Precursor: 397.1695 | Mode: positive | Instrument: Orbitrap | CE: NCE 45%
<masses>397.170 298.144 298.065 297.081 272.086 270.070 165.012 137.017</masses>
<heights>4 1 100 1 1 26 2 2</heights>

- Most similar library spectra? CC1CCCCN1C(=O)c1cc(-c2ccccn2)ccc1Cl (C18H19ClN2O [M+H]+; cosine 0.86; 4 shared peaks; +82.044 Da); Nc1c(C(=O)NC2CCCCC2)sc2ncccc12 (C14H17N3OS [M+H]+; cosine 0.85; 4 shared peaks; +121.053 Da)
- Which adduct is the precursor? [M+H]+
- Candidate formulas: C21H30ClO3P (+0.3 ppm), C21H24N4O2S (+0.6 ppm), C12H28Cl2F2N6O2 (+0.9 ppm), C16H30ClF4O2P (+3.6 ppm), C13H28F4N4OS2 (-4.7 ppm); 62 CHNOPSFCl formulas within 5 ppm
- What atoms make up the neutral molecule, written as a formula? C21H24N4O2S
- Assigned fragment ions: 298.065 C15H12N3O2S+, 270.070 C14H12N3OS+
- Annotated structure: COc1ccc(-c2nc(C)c3c(N)c(C(=O)NC4CCCCC4)sc3n2)cc1
